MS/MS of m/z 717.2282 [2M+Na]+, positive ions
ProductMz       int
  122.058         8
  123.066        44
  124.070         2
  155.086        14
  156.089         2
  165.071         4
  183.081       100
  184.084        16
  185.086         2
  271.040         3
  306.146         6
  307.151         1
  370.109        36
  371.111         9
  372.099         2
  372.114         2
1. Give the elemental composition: C18H21NO4S
2. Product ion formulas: 370.109 C18H21NNaO4S+, 122.058 C5H9NNaO+
3. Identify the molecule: N,N-dimethyl-2-[(2-phenoxyphenyl)methanesulfonyl]propanamide
4. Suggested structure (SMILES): c1cccc(Oc2ccccc2CS(=O)(=O)C(C)C(=O)N(C)C)c1
5. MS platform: Bruker timsTOF Pro 2
6. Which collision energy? 60 eV
7. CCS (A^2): 267.8
